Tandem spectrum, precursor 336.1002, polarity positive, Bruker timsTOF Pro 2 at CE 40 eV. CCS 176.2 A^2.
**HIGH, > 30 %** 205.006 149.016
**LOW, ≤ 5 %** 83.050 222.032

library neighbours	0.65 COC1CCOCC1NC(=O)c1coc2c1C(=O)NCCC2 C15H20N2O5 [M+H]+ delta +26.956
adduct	[M+H]+
neutral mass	335.0924
formula	C17H18ClNO4
fragments	205.006 C11H6ClO2+, 149.016 C9H6Cl+, 83.050 C5H7O+
groups	amide; methoxy; benzene ring; furan; aryl chloride
smiles	COC1CCOCC1NC(=O)c1ccc(-c2ccccc2Cl)o1
